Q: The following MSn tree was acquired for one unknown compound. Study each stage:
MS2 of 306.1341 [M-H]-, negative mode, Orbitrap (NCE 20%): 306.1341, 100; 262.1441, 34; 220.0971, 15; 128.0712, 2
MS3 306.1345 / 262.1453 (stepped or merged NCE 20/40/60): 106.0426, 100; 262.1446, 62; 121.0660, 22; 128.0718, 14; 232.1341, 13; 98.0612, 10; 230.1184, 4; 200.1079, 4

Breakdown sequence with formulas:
C16H20NO5-, minus CO2 gives C15H20NO3-
1. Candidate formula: C16H21NO5
2. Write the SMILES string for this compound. COc1cc(C(=O)O)ccc1CCNC(=O)C1(C)CCCO1
